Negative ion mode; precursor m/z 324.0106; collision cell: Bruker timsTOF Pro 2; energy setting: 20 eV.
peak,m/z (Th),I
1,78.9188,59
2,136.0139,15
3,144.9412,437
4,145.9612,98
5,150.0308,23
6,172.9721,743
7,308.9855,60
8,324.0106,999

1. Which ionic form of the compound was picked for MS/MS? [M-H]-
2. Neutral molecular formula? C11H12BrN5O2
3. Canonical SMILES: CCn1ncc(Br)c1C(=O)Nc1ncncc1OC
4. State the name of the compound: 4-bromo-1-ethyl-N-(5-methoxypyrimidin-4-yl)-1H-pyrazole-5-carboxamide
